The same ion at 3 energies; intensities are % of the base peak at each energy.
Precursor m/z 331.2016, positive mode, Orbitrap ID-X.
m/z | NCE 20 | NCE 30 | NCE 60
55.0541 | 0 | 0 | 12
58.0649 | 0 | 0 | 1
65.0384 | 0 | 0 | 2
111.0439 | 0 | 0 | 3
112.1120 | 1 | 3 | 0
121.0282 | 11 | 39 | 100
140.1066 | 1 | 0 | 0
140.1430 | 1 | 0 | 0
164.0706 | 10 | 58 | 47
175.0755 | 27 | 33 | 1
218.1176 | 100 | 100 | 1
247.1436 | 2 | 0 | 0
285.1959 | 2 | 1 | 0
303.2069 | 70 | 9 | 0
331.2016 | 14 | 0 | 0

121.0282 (C7H5O2+) becomes the base peak at high energy, while 218.1176 (C13H16NO2+) holds that role at low energy.
ADDUCT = [M+H]+
FORMULA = C19H26N2O3
SMILES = CC(C)CC1C(=O)NCCN1C(=O)c1ccc(OCC2CC2)cc1
